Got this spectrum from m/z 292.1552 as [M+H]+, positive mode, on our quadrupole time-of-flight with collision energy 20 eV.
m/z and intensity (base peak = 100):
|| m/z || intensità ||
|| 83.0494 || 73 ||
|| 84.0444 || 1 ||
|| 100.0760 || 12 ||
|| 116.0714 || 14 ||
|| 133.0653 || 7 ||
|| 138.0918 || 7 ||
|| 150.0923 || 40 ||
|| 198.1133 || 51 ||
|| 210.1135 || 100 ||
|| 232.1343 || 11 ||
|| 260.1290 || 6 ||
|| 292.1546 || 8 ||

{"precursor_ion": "C16H22NO4+", "fragments": "210.1135 C11H16NO3+, 198.1133 C10H16NO3+, 150.0923 C9H12NO+, 116.0714 C5H10NO2+, 83.0494 C5H7O+", "formula": "C16H21NO4", "smiles": "COC(=O)C(C)(COc1ccccc1)NC(=O)C1CC1C"}
